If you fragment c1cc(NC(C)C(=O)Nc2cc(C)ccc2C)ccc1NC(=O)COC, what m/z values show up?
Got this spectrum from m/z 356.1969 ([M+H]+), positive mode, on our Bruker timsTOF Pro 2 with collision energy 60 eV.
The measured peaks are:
147.092  100% | 119.073  57% | 118.066  53% | 134.084  17% | 207.113  11% | 133.077  11% | 106.065  10% | 119.061  10% | 133.053  7% | 145.076  7% | 130.066  6% | 104.050  5% | 108.068  5% | 105.057  4% | 136.076  4% | 175.087  4% | 91.054  4% | 92.062  4% | 93.057  3%
Ion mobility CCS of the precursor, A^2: 200.8
